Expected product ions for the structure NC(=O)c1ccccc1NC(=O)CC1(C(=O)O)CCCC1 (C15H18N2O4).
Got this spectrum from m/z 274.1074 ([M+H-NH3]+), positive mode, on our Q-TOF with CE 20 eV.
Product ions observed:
[
162.056,10
200.107,3
228.103,91
256.098,100
274.108,13
]
CCS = 160.6
